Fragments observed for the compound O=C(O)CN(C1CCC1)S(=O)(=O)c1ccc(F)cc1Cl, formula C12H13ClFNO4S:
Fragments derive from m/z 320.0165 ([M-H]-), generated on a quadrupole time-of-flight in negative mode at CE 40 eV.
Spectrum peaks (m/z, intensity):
128.9911=1.000(C6H3ClF-) 192.9536=0.452(C6H3ClFO2S-) 198.0036=0.346(C8H5FNO2S-) 233.9814=0.192(C8H6ClFNO2S-) 126.0552=0.180(C6H8NO2-) 262.0116=0.176(C10H10ClFNO2S-) 98.9307=0.036 134.0405=0.031
CCS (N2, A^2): 234.2
